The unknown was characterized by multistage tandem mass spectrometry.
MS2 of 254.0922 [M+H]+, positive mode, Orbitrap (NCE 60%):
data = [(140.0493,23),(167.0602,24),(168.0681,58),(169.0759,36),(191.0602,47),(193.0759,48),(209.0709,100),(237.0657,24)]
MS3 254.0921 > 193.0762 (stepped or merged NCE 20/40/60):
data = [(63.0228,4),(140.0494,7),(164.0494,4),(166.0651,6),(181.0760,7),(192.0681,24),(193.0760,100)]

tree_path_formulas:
C14H12N3O2+ -(CH3NO2)-> C13H9N2+
Formula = C14H11N3O2
Smiles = Cc1nn(-c2ccccc2)c2ncc(C(=O)O)cc12
